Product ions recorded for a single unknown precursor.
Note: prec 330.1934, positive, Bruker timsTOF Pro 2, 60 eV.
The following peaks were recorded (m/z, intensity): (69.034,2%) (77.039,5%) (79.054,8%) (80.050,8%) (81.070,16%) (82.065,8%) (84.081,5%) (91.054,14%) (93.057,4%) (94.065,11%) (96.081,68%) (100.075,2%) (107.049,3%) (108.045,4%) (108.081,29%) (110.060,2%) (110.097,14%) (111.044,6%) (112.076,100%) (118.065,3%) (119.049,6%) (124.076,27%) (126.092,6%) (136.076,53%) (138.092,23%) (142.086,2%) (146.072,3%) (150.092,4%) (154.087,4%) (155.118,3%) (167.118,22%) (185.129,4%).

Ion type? [M+H]+. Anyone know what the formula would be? C17H23N5O2. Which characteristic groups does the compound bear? amide; alcohol; tertiary amine; benzene ring; piperidine. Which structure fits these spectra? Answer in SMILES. CNC(=O)CC1(O)CCCN(Cc2nncn2-c2ccccc2)C1.
